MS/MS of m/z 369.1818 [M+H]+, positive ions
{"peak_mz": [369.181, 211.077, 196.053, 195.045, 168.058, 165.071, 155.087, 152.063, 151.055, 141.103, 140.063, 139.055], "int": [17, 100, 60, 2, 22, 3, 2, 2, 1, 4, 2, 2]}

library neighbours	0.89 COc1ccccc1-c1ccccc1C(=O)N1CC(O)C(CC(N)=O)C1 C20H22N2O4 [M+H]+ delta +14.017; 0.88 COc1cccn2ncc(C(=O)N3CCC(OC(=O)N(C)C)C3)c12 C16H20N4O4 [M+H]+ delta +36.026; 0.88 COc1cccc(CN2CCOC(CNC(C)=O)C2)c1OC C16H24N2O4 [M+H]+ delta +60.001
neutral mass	368.1736
candidate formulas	C24H23F3 (-1.8 ppm), C21H24N2O4 (+2.5 ppm), C11H25F5N6S (-9.9 ppm); 67 CHNOPSFCl formulas within 10 ppm
formula	C21H24N2O4
fragments	211.077 C14H11O2+; 196.053 C13H8O2+; 168.058 C12H8O+; 165.071 C13H9+; 141.103 C7H13N2O+
groups	amide, alcohol, methoxy, benzene ring, pyrrolidine
smiles	CNC(=O)CC1CN(C(=O)c2ccccc2-c2ccccc2OC)CC1O
name	rac-2-[(3R,4S)-4-hydroxy-1-{2'-methoxy-[1,1'-biphenyl]-2-carbonyl}pyrrolidin-3-yl]-N-methylacetamide
instrument	Bruker timsTOF Pro 2
collision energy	stepped 20/40/60 eV
ccs	185.3
